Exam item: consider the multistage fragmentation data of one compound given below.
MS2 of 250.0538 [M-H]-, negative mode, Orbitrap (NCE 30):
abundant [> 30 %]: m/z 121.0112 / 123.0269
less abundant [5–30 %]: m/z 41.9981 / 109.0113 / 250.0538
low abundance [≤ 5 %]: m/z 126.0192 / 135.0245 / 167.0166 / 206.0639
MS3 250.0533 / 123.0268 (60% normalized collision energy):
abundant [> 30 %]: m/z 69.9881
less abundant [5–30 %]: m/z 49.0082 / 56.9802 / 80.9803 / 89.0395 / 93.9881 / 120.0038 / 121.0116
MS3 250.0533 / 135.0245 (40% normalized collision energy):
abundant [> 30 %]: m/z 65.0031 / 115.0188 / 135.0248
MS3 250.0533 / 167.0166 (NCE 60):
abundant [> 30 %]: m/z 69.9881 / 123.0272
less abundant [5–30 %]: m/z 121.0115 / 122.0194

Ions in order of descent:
C12H12NO3S-, minus C5H5NO3 gives C7H7S-
1. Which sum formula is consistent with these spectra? C12H13NO3S
2. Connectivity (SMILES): O=C(NC1(C(=O)O)CC1)c1cc2c(s1)CCC2
